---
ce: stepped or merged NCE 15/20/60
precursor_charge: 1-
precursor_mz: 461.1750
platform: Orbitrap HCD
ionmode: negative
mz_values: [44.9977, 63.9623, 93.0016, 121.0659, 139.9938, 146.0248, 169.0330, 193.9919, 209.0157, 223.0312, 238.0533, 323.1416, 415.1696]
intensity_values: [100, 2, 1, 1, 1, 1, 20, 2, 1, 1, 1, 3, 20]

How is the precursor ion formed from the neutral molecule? [M+HCOO]-
Elemental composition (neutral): C22H28N2O4S
Key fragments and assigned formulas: 415.1696 C22H27N2O4S-, 169.0330 C8H9O2S-
Which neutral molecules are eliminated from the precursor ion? CH2O2 (formic acid from the adduct) to 415.1696
Index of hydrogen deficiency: 10
What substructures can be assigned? sulfone, methoxy, urea, benzene ring
Q: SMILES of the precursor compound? COc1ccc2c(c1)CCCN(C(=O)NC(C)c1ccc(S(=O)(=O)CC)cc1)C2
